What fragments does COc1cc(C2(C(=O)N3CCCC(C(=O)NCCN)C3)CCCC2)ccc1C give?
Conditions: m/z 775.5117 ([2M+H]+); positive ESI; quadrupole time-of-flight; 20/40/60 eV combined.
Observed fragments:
154.134, int 4 <C8H16N3+> / 172.145, int 4 <C8H18N3O+> / 189.128, int 24 <C13H17O+> / 370.249, int 10 <C22H32N3O2+> / 388.260, int 100 <C22H34N3O3+>
Ion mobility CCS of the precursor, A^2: 281.9
